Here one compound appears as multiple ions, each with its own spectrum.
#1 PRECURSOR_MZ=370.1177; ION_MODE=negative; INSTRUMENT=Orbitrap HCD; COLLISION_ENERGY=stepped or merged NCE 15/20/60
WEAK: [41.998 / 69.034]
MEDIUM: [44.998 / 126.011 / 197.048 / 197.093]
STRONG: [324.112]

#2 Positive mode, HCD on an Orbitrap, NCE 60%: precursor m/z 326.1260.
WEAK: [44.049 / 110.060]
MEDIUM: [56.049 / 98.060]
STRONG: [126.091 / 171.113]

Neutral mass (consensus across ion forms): 325.1195 from 370.1177 as [M+HCOO]-, 325.1187 from 326.1260 as [M+H]+
{"formula": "C15H20ClN3O3", "fragments": "from the [M+HCOO]- precursor, 324.112 C15H19ClN3O3-, 197.093 C9H13N2O3-, 197.048 C9H10ClN2O-, 126.011 C6H5ClN-, 69.034 C4H5O-", "smiles": "CC(C(=O)Nc1ccccc1Cl)N1CCC(O)(C(N)=O)CC1"}
